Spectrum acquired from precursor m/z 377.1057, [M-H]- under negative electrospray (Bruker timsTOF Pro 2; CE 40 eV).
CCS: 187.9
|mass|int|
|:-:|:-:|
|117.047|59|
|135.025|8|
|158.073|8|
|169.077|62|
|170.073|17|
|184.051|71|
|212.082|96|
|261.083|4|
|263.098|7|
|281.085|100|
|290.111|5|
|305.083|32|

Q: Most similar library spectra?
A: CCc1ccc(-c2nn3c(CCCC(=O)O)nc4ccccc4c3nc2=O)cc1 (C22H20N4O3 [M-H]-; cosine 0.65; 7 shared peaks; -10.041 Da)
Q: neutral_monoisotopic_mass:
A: 378.1128
Q: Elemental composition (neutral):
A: C20H15FN4O3
Q: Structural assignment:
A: O=C(O)CCCc1nc2ccccc2c2nc(=O)c(-c3ccc(F)cc3)nn12
